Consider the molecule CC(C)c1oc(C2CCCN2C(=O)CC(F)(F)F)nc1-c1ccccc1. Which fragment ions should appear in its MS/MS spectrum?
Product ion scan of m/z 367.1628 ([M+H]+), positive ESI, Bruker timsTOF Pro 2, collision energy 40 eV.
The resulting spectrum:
m/z: 240.139; 160.113; 143.087; 212.144; 81.034; 212.108; 128.063; 170.098; 188.108; 91.055; 367.164
I(rel): 100; 14; 7; 7; 3; 3; 3; 2; 2; 2; 2
CCS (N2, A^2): 182.4
